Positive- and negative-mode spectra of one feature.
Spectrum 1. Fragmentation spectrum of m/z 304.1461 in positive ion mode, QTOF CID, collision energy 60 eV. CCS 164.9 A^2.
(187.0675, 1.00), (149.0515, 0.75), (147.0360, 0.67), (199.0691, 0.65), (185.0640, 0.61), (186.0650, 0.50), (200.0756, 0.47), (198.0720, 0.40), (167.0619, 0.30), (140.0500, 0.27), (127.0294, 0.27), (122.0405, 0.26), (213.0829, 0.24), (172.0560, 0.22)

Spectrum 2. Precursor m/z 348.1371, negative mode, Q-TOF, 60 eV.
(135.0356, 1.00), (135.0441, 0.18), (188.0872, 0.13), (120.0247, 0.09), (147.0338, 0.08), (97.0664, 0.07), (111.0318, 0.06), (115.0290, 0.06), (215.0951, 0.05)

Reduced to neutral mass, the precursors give 303.1388 from 304.1461 as [M+H]+; 303.1389 from 348.1371 as [M+HCOO]-.
Formula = C16H18FN3O2
Fragments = from the [M+HCOO]- precursor, 188.0872 C12H11FN-, 135.0441 C8H7O2-, 135.0356 C7H4FN2-, 120.0247 C7H3FN-, 97.0664 C6H9O-
Name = (3aR,7aR)-2-(2-cyano-3-fluorophenyl)-N-methyl-octahydropyrano[3,4-c]pyrrole-7a-carboxamide
Smiles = CNC(=O)C12CCOCC1CN(c1cccc(F)c1C#N)C2
